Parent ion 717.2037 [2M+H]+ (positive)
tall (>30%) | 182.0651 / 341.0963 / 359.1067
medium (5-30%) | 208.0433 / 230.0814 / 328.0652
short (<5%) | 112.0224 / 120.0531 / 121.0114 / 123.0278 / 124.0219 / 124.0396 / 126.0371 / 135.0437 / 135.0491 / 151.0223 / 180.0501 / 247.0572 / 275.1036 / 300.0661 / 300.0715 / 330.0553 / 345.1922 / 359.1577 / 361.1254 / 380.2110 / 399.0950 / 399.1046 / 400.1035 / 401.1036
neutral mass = 358.0987
formula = C18H18N2O4S
groups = carboxylic acid, amide, lactam, benzene ring, thiophene
name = 3-({[1-methyl-5-oxo-2-(thiophen-2-yl)pyrrolidin-3-yl]formamido}methyl)benzoic acid
smiles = CN1C(=O)CC(C(=O)NCc2cccc(C(=O)O)c2)C1c1cccs1
instrument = Bruker timsTOF Pro 2
collision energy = stepped 20/40/60 eV
ccs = 254.8
